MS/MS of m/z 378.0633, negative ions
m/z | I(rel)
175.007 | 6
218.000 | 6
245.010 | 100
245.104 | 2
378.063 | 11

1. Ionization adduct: [M-H]-
2. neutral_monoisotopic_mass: 379.0699
3. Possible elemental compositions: C18H13ClF3N3O (+1.7 ppm), C9H14F5N7S2 (+8.8 ppm), C16H21Cl2FNO2P (+9.2 ppm); 150 CHNOPSFCl formulas within 10 ppm
4. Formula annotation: C18H13ClF3N3O
5. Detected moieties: amide; benzene ring; pyrazole; trifluoromethyl; aryl chloride
6. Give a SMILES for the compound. Cc1ccccc1NC(=O)c1cnn(-c2ccc(Cl)cc2)c1C(F)(F)F
7. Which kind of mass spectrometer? Bruker timsTOF Pro 2
8. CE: 20 eV
9. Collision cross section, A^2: 189.0
